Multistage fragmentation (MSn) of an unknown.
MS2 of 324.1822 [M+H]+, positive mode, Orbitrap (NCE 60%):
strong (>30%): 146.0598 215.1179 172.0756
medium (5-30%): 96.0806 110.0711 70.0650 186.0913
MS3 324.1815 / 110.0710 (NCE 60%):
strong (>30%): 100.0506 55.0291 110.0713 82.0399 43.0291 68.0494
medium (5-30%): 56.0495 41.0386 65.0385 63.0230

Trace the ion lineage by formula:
C18H22N5O+, minus C13H14N2O gives C5H8N3+
Deduce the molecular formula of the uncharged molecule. C18H21N5O. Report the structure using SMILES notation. c1ccc2oc(C3CCCN(Cc4nnc5n4CCC5)C3)nc2c1.
